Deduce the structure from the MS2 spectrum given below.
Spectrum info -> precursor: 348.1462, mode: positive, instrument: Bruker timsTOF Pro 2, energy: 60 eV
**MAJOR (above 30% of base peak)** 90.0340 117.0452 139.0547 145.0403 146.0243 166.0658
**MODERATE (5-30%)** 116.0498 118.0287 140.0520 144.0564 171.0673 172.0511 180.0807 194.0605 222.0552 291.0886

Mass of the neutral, [M+H]+ basis: 348.1462 - 1.0073 = 347.1389 Da
Formula: C19H17N5O2, +2.0 ppm, RDBE 14 (one of 64 candidates at 10 ppm).
Assigned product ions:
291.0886 C16H11N4O2+, loss of C3H7N
194.0605 C13H8NO+, loss of C6H10N4O
172.0511 C9H6N3O+, loss of C10H12N2O
166.0658 C12H8N+, loss of C7H10N4O2
146.0243 C8H4NO2+, loss of C11H14N4
145.0403 C8H5N2O+, loss of C11H13N3O
144.0564 C8H6N3+, loss of C11H12N2O2
117.0452 C7H5N2+, loss of C12H13N3O2
90.0340 C6H4N+, loss of C13H14N4O2
Proposed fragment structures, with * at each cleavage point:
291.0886 *C(=O)c1ccccc1NC(=O)c1ccc(-n2cncn2)cc1
194.0605 *c1ccc(C(=O)Nc2ccccc2*)cc1
172.0511 *C(=O)c1ccc(-n2cncn2)cc1
146.0243 *C(=O)Nc1ccccc1C(*)=O
Compound: O=C(Nc1ccccc1C(=O)NC1CC1)c1ccc(-n2cncn2)cc1; Formula: C19H17N5O2
